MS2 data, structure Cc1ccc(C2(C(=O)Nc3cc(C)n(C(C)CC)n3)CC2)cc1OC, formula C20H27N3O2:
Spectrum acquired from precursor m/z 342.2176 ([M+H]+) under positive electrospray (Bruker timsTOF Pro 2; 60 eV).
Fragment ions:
**big peaks, 30-100%** 91.054 [C7H7+] 105.070 [C8H9+] 131.049 [C9H7O+] 146.073 [C8H8N3+] 161.096 [C11H13O+]
**mid-size peaks, 5-30%** 98.071 [C4H8N3+] 103.054 [C8H7+] 115.054 [C9H7+] 116.062 [C9H8+] 117.070 [C9H9+] 121.065 [C8H9O+] 128.062 [C10H8+] 129.070 [C10H9+] 130.077 [C10H10+] 131.086 [C10H11+] 145.065 [C10H9O+]
